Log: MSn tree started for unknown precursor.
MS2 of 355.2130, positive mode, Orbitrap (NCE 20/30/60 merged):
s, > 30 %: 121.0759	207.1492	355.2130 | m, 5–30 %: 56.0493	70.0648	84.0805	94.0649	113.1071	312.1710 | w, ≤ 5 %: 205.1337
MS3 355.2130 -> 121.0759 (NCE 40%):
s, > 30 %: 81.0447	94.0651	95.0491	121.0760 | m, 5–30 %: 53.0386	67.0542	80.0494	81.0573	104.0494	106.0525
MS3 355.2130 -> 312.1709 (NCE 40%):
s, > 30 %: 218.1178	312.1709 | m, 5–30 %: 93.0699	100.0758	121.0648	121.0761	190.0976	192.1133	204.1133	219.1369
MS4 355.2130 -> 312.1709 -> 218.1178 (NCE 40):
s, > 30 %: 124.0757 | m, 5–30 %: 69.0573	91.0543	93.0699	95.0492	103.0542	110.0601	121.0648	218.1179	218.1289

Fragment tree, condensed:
C20H27N4O2+ -(C13H18N2O2)-> C7H9N2+
C20H27N4O2+ -(C2H5N)-> C18H22N3O2+ -(C5H6N2)-> C13H16NO2+
1. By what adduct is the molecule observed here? [M+H]+
2. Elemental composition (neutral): C20H26N4O2
3. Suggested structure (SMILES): O=C(C1CCc2[nH]ncc2C1)N1CCN(CCOc2ccccc2)CC1
